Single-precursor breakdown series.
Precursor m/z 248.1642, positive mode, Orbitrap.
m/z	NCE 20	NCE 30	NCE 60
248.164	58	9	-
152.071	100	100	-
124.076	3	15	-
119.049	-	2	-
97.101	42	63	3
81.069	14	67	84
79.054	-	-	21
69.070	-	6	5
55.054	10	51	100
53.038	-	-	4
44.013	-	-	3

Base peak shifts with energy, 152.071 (C8H10NO2+) first, then 55.054 (C4H7+) at the top of the ramp.
1. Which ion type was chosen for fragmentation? [M+H-H2O]+
2. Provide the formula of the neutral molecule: C15H23NO3
3. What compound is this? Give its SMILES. CC1CCC(NC(=O)C2CC=CCC2C(=O)O)CC1
